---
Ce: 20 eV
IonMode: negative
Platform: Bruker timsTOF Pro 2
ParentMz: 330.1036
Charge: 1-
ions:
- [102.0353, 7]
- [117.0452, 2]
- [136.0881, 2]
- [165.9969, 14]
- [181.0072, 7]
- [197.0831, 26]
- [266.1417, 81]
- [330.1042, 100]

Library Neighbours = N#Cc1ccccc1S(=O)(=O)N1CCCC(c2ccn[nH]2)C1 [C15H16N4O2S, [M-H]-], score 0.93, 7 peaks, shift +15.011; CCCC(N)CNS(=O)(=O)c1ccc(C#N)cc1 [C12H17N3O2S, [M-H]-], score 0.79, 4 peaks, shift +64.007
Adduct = [M-H]-
Formula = C15H17N5O2S
Fragments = 181.0072 C7H5N2O2S-, 165.9969 C7H4NO2S-, 102.0353 C7H4N-
Smiles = Cc1nc(C2CCCN(S(=O)(=O)c3ccccc3C#N)C2)n[nH]1
